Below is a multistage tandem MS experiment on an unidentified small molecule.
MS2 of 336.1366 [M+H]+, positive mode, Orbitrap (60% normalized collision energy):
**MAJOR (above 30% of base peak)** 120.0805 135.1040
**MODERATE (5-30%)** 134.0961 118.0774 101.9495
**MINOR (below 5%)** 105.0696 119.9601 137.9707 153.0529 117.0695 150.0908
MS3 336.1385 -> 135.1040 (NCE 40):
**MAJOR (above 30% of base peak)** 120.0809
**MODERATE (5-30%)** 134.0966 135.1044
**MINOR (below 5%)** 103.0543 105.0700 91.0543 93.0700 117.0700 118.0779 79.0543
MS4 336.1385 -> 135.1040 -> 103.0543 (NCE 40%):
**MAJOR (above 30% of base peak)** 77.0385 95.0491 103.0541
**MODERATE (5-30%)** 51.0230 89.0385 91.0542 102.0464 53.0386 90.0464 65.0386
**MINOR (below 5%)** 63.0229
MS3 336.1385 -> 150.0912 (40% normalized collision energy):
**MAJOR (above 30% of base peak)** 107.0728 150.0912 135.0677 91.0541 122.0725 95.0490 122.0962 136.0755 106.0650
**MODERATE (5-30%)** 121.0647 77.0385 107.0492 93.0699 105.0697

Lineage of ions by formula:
C16H22N3O3S+ -(C7H9N2O3S)-> C9H13N+ -(CH6N)-> C8H7+
Top-ranked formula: C16H21N3O3S. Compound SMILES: CNC(=O)c1cc(S(=O)(=O)N(C)c2cccc(C)c2C)cn1C.
